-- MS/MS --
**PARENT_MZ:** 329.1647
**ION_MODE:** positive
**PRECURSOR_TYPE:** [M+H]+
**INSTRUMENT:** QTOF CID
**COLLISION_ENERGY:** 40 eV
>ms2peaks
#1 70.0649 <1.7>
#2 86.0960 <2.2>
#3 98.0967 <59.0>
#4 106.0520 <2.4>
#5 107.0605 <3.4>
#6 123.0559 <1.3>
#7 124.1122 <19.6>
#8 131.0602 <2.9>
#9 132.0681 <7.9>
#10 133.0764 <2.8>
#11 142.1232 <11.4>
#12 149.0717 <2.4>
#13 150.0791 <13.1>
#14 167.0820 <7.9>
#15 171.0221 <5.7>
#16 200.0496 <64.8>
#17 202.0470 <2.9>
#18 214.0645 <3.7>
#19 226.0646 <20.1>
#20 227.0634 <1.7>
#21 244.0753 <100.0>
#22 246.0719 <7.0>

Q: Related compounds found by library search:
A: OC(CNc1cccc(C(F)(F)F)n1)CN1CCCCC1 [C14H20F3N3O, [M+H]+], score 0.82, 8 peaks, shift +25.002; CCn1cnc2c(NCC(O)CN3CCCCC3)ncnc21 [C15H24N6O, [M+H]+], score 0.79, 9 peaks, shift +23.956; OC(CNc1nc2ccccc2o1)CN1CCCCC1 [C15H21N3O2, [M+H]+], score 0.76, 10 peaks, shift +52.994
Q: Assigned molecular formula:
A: C14H24N4O3S
Q: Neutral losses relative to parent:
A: C5H11N (piperidine) to 244.0753
Q: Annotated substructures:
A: alcohol, tertiary amine, sulfonamide, pyridine, piperidine
Q: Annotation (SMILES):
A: CNS(=O)(=O)c1ccc(NCC(O)CN2CCCCC2)nc1
